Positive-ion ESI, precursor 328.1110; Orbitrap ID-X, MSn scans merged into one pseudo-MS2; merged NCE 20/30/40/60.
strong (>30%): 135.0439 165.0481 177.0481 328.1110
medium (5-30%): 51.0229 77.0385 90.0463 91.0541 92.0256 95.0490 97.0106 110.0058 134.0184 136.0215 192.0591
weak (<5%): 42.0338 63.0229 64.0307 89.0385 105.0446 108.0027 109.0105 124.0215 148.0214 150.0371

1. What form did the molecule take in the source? [M+H]+
2. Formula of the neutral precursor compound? C17H17N3O2S
3. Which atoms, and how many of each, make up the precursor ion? C17H18N3O2S+
4. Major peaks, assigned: 177.0481 C9H9N2S+; 165.0481 C8H9N2S+; 135.0439 C8H7O2+; 92.0256 C6H4O+; 77.0385 C6H5+
5. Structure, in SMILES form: COc1ccccc1C(=O)NCc1cc(-c2cccs2)nn1C
